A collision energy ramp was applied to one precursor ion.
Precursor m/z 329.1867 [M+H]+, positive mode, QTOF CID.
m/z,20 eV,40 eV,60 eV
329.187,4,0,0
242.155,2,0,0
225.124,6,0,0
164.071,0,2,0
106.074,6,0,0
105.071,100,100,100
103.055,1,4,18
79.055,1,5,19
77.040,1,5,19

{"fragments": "105.071 C8H9+; 103.055 C8H7+; 79.055 C6H7+; 77.040 C6H5+", "formula": "C19H24N2O3", "smiles": "Cc1ccc(CN(CCO)C(=O)c2coc(C3CCCC3)n2)cc1"}
